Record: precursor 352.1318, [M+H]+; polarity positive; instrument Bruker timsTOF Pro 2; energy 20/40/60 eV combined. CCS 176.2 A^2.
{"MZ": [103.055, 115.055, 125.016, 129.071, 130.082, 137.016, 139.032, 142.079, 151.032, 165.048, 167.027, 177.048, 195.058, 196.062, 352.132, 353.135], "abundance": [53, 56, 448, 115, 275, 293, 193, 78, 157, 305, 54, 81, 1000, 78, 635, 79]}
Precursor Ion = C18H23ClNO4+
Fragments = 195.058 C11H12ClO+; 165.048 C10H10Cl+; 125.016 C7H6Cl+
Formula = C18H22ClNO4
Smiles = c1(C2(C(=O)N3CCC(C)(C(=O)O)C3)CCOCC2)ccc(Cl)cc1
